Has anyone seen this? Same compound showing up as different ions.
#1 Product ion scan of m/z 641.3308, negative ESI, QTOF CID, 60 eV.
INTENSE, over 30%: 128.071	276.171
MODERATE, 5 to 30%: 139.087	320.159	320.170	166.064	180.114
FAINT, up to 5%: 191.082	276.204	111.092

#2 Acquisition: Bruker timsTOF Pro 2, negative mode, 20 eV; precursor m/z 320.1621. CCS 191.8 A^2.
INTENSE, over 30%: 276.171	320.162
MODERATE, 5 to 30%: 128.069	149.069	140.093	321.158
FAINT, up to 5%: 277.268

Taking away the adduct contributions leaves 321.1690 from 641.3308 as [2M-H]-, 321.1694 from 320.1621 as [M-H]-.
Which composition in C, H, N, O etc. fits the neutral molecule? C16H23N3O4
Give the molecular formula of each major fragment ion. from the [2M-H]- precursor, 276.171 C15H22N3O2-; 180.114 C9H14N3O-; 166.064 C7H8N3O2-; 139.087 C7H11N2O-; 128.071 C6H10NO2-
Top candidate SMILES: O=C(O)CC1CCCN1C(=O)CCc1nc(C2CCCC2)no1
